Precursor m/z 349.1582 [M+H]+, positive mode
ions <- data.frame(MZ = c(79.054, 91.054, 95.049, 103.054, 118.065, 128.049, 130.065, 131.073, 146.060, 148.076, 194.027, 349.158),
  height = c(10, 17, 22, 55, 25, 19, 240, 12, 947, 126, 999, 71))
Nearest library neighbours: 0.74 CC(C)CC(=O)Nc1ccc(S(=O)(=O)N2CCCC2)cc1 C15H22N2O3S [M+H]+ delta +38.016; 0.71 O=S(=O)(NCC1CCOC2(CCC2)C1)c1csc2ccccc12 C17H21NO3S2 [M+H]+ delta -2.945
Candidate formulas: C18H24N2O3S (+0.5 ppm), C18H21F5O (-1.0 ppm), C14H28F3O2PS (+2.7 ppm), C19H17FN6 (+3.0 ppm); 37 CHNOPSFCl formulas within 5 ppm
Write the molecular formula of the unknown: C18H24N2O3S
Functional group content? amide; sulfonamide; benzene ring; indole
SMILES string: Cn1cc(S(=O)(=O)NC(=O)CCCC2CCCC2)c2ccccc21
Instrument: Orbitrap ID-X
Which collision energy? NCE 15/20/60 merged
